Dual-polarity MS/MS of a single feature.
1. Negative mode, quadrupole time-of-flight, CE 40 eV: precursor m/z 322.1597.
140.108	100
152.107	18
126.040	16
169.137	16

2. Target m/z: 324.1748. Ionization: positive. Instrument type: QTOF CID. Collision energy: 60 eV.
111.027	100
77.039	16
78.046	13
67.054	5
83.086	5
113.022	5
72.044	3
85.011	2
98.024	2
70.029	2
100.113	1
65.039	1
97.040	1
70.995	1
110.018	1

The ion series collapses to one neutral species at 323.1670 from 322.1597 as [M-H]-; 323.1675 from 324.1748 as [M+H]+.
1. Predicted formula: C16H25N3O2S
2. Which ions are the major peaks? from the [M+H]+ precursor, 111.027 C6H7S+, 83.086 C6H11+, 67.054 C5H7+
3. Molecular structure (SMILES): Cc1ccc(CNC(=O)NCCC(=O)NC2CCCCC2)s1
